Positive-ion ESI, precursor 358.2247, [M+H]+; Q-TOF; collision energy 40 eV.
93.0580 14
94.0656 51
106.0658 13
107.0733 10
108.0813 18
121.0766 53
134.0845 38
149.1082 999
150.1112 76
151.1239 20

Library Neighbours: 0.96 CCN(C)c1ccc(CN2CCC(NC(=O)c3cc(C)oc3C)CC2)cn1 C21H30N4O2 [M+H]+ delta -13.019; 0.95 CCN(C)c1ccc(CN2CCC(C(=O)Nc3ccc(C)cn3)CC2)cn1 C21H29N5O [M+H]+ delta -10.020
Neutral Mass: 357.2165
Formula: C19H27N5O2
Fragments: 149.1082 C9H13N2+; 134.0845 C8H10N2+; 121.0766 C7H9N2+; 94.0656 C6H8N+
Smiles: CCN(C)c1ccc(CN2CCC(C(=O)Nc3cc(C)on3)CC2)cn1
